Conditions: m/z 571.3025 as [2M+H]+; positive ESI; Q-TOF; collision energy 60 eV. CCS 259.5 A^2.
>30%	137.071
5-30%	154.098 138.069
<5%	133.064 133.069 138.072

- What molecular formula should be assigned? C16H19N3O2
- Determine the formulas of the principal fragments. 154.098 C7H12N3O+; 137.071 C7H9N2O+; 133.064 C9H9O+
- Compute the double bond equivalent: 9
- Name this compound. N-(2-hydroxy-2,3-dihydro-1H-inden-1-yl)-5-(propan-2-yl)-1H-pyrazole-3-carboxamide
- SMILES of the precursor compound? c1cccc2c1CC(O)C2NC(=O)c1cc(C(C)C)[nH]n1
